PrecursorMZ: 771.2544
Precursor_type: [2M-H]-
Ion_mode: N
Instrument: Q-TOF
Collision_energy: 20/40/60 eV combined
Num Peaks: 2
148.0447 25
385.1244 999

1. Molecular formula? C20H22N2O4S
2. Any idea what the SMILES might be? O=C(Nc1ccc2c(c1)COC2)c1cccc(S(=O)(=O)NC2CCCC2)c1
